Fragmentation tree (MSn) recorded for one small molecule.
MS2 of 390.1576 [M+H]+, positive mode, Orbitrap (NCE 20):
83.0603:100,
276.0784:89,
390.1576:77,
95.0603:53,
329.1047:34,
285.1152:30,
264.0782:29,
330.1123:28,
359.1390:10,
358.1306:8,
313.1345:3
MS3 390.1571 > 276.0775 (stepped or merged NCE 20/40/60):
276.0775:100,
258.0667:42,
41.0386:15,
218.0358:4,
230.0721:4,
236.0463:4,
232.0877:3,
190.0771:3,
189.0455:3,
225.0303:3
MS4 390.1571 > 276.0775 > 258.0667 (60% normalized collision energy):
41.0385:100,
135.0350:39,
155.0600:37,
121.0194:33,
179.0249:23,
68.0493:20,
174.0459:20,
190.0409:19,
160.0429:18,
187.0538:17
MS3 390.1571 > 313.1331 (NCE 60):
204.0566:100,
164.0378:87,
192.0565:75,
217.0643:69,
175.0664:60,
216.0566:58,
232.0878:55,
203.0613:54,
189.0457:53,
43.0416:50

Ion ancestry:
C18H21FN5O4+ -(C5H10N2O)-> C13H11FN3O3+ -(H2O)-> C13H9FN3O2+
Determine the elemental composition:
C18H20FN5O4
Top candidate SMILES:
C1(n2cc(C(=O)O)c(=O)c3cc(F)c(N4CC(=NOC)C(CN)C4)nc32)CC1
So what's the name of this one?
Gemifloxacin
